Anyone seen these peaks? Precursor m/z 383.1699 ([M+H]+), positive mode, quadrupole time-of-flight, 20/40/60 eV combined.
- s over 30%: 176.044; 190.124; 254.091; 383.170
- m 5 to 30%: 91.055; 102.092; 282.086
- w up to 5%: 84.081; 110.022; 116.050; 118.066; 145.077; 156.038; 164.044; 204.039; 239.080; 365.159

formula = C18H21F3N4O2
smiles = O=C(Nc1cnn(CC(F)(F)F)c1)C(c1ccccc1)N1CCC(O)CC1
name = 2-(4-hydroxypiperidin-1-yl)-2-phenyl-N-[1-(2,2,2-trifluoroethyl)-1H-pyrazol-4-yl]acetamide
